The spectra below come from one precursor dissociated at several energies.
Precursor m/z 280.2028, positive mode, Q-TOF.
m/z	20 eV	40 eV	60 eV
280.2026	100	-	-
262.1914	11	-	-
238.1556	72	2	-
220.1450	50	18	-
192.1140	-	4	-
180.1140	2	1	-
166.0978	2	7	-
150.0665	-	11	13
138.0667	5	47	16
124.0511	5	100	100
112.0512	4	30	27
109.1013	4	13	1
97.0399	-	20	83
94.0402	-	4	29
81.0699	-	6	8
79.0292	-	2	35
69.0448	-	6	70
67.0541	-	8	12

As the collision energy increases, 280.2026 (C15H26N3O2+) gives way to 124.0511 (C5H6N3O+) as the dominant ion.
1. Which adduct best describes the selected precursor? [M+H]+
2. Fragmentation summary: 262.1914 C15H24N3O+, 238.1556 C12H20N3O2+, 220.1450 C12H18N3O+, 150.0665 C7H8N3O+, 138.0667 C6H8N3O+, 124.0511 C5H6N3O+, 109.1013 C8H13+, 97.0399 C4H5N2O+
3. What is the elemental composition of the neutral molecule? C15H25N3O2
4. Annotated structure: N1(c2nccnc2OC(C)C)CCC(O)CC(C)(C)C1
